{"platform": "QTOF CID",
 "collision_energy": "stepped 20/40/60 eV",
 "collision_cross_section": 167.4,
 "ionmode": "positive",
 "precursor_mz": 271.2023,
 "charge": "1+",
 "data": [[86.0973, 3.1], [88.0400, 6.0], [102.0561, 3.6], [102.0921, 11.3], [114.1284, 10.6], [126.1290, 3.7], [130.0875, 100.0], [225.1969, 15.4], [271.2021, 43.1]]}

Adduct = [M+H]+
Neutral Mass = 270.1943
Precursor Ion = C14H27N2O3+
Fragments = 225.1969 C13H25N2O+; 130.0875 C6H12NO2+; 102.0921 C5H12NO+
Neutral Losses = CH2O2 (formic acid (or H2O + CO)) to 225.1969
Formula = C14H26N2O3
Rdbe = 3
Groups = carboxylic acid, amide, tertiary amine, piperidine
Smiles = CCCN(CC(=O)O)CC(=O)N1CC(C)CC(C)C1
